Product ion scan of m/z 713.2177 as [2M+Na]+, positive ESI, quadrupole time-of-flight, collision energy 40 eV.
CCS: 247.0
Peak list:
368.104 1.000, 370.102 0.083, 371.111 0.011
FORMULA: C17H19N3O3S
